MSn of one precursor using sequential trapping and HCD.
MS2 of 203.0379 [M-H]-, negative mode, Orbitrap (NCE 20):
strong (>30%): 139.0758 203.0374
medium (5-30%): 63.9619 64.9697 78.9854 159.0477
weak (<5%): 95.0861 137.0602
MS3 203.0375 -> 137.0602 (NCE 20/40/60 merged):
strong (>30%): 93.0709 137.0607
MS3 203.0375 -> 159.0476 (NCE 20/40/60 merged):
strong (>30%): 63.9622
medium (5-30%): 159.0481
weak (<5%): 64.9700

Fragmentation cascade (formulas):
C8H11O4S- -(H2O2S)-> C8H9O2-
C8H11O4S- -(CO2)-> C7H11O2S-
Q: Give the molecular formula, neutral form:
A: C8H12O4S
Q: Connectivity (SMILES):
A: C12(CCS(=O)(=O)CC1)CC2C(=O)O
